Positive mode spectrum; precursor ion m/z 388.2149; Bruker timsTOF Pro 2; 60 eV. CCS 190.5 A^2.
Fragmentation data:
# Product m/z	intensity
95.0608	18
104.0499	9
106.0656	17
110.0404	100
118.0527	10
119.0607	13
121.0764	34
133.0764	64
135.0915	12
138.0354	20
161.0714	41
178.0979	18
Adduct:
[M+H]+
What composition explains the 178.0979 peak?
C9H12N3O+
For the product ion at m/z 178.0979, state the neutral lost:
C11H15FN2O
What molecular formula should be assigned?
C20H26FN5O2
Structure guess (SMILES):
Cn1cc(C2C(CNC(=O)Cc3ccc(F)cn3)CC(=O)N2C(C)(C)C)cn1
